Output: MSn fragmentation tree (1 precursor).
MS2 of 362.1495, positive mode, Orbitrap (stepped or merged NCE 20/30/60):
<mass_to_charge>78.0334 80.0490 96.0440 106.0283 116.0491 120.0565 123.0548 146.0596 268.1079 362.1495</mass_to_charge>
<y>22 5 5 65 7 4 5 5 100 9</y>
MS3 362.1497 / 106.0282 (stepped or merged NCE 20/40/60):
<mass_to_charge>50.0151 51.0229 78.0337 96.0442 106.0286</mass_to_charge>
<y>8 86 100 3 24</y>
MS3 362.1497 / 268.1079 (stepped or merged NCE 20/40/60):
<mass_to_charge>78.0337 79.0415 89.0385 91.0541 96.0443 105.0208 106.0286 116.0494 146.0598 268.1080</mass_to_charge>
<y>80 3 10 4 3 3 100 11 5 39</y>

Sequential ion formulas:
C21H20N3O3+, minus C15H16N2O2 gives C6H4NO+
C21H20N3O3+, minus C6H6O gives C15H14N3O2+
Question: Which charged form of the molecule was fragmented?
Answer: [M+H]+
Question: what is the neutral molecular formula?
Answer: C21H19N3O3
Question: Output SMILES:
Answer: COc1ccc(C=NNC(=O)c2cccnc2)cc1COc1ccccc1
